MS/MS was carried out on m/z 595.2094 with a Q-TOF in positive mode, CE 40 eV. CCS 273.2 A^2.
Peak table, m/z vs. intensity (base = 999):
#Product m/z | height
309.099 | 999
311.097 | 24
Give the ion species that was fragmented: [2M+Na]+
Neutral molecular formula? C11H18N4O3S
